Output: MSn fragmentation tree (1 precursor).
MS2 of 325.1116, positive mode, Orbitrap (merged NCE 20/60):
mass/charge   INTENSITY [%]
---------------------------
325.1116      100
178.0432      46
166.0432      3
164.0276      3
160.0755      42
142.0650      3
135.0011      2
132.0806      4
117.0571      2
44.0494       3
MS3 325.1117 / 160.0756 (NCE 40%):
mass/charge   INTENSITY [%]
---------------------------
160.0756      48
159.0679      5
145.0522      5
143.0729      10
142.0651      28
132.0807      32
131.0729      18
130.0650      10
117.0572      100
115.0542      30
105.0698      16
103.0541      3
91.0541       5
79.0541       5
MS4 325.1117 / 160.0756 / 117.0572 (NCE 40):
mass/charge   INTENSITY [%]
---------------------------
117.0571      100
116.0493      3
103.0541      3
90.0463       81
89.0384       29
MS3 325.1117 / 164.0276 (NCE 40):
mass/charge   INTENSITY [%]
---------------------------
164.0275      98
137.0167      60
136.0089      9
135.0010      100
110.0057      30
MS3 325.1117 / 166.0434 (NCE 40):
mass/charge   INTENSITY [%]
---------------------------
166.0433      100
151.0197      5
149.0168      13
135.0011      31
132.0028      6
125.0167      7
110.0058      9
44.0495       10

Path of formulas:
C17H17N4OS+, minus C7H7N3S gives C10H10NO+, minus C2H3O gives C8H7N+
C17H17N4OS+, minus C10H11NO gives C7H6N3S+
C17H17N4OS+, minus C10H9NO gives C7H8N3S+
ADDUCT	[M+H]+
FORMULA	C17H16N4OS
NAME	11-{thieno[3,2-d]pyrimidin-4-yl}-7,11-diazatricyclo[7.3.1.0^{2,7}]trideca-2,4-dien-6-one
SMILES	O=c1cccc2n1CC1CC2CN(c2ncnc3ccsc23)C1
